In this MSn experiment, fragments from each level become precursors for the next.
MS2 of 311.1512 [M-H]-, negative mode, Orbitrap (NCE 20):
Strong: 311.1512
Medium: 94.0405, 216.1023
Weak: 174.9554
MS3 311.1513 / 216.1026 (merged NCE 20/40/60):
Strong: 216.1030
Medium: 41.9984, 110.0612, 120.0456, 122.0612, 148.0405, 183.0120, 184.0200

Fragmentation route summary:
C17H19N4O2-, minus C4H5N3 gives C13H14NO2-
1. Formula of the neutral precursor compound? C17H20N4O2
2. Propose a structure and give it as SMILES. O=C(NCc1cccc(O)c1)C1CCN(c2cnccn2)CC1
